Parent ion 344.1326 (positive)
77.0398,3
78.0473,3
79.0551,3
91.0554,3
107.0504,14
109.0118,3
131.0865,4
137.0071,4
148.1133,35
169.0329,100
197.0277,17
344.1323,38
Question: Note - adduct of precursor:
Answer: [M+H]+
Question: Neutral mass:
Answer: 343.1242
Question: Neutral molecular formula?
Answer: C19H21NO3S
Question: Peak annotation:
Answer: 197.0277 C9H9O3S+; 169.0329 C8H9O2S+; 148.1133 C10H14N+; 137.0071 C7H5OS+; 131.0865 C10H11+
Question: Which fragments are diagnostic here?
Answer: 91.0554 = benzyl/tropylium, 77.0398 = phenyl
Question: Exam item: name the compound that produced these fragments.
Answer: 2-(2-methanesulfonylphenyl)-1-(3-methyl-1,2,3,4-tetrahydroisoquinolin-2-yl)ethan-1-one
Question: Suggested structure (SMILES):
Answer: c12ccccc1CN(C(=O)Cc1ccccc1S(C)(=O)=O)C(C)C2
Question: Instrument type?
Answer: Bruker timsTOF Pro 2
Question: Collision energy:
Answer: 20/40/60 eV combined
Question: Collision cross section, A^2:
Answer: 178.2
